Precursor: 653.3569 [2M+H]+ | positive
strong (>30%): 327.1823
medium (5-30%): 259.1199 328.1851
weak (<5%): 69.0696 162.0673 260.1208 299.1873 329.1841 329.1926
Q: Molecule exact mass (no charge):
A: 326.1743
Q: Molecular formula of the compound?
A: C18H22N4O2
Q: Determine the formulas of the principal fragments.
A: 327.1823 C18H23N4O2+; 259.1199 C13H15N4O2+; 162.0673 C8H8N3O+
Q: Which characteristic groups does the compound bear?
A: amide, benzene ring
Q: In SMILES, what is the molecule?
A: CC(C1CC1)N(C(=O)COc1cccc(-n2cncn2)c1)C1CC1
Q: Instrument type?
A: Bruker timsTOF Pro 2
Q: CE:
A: 40 eV
Q: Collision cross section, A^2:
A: 255.9
